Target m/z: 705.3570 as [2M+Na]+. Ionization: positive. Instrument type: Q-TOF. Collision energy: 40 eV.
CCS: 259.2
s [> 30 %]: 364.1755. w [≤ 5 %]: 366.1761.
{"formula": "C18H23N5O2"}
